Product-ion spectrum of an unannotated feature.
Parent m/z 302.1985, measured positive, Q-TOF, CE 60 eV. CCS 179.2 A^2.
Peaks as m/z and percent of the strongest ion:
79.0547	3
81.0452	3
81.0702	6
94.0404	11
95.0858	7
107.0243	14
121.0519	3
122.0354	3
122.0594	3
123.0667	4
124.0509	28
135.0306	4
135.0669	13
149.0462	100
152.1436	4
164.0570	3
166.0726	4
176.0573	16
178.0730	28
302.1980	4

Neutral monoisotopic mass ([M+H]+): 302.1985 - 1.0073 = 301.1912 Da
Of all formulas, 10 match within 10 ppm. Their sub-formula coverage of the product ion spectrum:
C13H24FN5O2 -0.6 ppm, 27%
C16H23N5O +3.2 ppm, 99%
C16H31NS2 +4.8 ppm, 67%
C13H27N5OS -8.0 ppm, 27%
Flag: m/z 123.0667 has no C16H31NS2-derived formula; C16H23N5O gives C5H7N4+.
Consensus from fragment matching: C16H23N5O (+3.2 ppm error, RDBE 8).
Explaining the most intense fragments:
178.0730 C7H8N5O+, loss of C9H16
176.0573 C7H6N5O+, loss of C9H18
152.1436 C10H18N+, loss of C6H6N4O
149.0462 C6H5N4O+, loss of C10H19N
135.0306 C5H3N4O+, loss of C11H21N
95.0858 C7H11+, loss of C9H13N5O
81.0702 C6H9+, loss of C10H15N5O
Which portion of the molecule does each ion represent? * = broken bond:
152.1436 *N1CCC2(CCCCCC2)C1
149.0462 *c1nc2c(cnn2C)c(=O)[nH]1
135.0306 *c1nc2c(cnn2*)c(=O)[nH]1
95.0858 *C1(*)CCCCCC1
We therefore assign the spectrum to n1cc2c(=O)[nH]c(N3CCC4(CCCCCC4)C3)nc2n1C, a compound of formula C16H23N5O.
